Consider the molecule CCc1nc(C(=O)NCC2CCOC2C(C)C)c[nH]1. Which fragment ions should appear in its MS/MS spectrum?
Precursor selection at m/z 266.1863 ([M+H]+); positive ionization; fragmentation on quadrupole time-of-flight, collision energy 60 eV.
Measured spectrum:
Product m/z   INTENSITY
    79.0546           2
    80.0499           6
    95.0608          39
   123.0561         100
   141.0665           3
CCS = 169.3
